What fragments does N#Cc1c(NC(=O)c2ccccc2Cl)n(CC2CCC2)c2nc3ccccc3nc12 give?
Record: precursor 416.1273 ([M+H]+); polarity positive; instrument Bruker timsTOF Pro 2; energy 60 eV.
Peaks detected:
strong (>30%): 111.0000 138.9950
medium (5-30%): 75.0235
weak (<5%): 74.0157 156.0561 211.0621
